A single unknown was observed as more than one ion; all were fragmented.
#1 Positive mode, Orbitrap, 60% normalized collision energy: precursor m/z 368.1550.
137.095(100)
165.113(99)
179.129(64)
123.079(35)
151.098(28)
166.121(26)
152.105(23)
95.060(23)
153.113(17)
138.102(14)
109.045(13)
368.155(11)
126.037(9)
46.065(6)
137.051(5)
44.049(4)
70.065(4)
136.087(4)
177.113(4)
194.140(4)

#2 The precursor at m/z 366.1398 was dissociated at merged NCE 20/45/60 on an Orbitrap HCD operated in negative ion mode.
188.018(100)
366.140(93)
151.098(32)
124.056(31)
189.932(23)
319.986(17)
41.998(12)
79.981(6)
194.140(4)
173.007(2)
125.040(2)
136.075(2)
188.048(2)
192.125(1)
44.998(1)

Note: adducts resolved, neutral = 367.1477 from 368.1550 as [M+H]+, 367.1471 from 366.1398 as [M-H]-.
formula	C16H22FN5O2S
fragments	from the [M-H]- precursor, 194.140 C9H16N5-; 79.981 H2NO2S-
smiles	Cc1nc(NCCNS(=O)(=O)c2cc(F)ccc2C)cc(N(C)C)n1
